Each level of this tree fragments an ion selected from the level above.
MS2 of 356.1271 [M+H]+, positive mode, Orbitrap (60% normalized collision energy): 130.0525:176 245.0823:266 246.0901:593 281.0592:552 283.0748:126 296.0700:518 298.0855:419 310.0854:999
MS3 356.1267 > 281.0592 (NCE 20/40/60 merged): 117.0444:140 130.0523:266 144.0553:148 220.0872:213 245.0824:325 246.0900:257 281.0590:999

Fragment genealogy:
C18H19ClN5O+ -(C3H9NO)-> C15H10ClN4+
Q: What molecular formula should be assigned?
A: C18H18ClN5O
Q: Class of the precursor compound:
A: Benzenoids > Benzene and substituted derivatives > Aniline and substituted anilines
Q: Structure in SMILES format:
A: OCCCNc1cc(-c2ccnc(Nc3cccc(Cl)c3)n2)ccn1
